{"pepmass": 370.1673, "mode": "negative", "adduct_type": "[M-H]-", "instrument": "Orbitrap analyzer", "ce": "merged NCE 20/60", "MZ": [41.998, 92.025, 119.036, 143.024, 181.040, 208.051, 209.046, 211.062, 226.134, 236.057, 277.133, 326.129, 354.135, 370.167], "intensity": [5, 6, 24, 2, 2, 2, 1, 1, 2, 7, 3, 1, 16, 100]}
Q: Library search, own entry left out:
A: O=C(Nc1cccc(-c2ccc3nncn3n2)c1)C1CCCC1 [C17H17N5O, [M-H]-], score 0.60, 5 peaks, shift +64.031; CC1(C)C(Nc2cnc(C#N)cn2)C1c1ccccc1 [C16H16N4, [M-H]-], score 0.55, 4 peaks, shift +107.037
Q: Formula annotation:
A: C22H21N5O
Q: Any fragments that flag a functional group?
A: 41.998 = cyanate
Q: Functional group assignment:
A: amide, benzene ring
Q: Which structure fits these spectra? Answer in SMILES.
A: CC(C)(C)c1ccc(C(=O)Nc2cccc(-c3ccc4nncn4n3)c2)cc1
